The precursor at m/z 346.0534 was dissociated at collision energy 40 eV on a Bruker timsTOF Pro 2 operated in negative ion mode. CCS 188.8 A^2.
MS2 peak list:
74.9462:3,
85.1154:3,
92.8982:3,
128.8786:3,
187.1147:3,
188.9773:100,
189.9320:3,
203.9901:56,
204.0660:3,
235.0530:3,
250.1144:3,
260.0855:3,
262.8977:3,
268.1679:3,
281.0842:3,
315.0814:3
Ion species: [M-H]-. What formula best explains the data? C14H18ClNO5S. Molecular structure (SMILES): COCC1(C(=O)O)CCCN1S(=O)(=O)c1ccc(C)cc1Cl. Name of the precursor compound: 1-(2-chloro-4-methylbenzenesulfonyl)-2-(methoxymethyl)pyrrolidine-2-carboxylic acid.
